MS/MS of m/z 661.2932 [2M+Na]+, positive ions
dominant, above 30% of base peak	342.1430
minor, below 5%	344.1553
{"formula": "C16H21N3O4", "precursor_ion": "C32H42N6NaO8+", "rdbe": "8", "instrument": "Bruker timsTOF Pro 2", "collision_energy": "20/40/60 eV combined", "ccs": "254.2"}
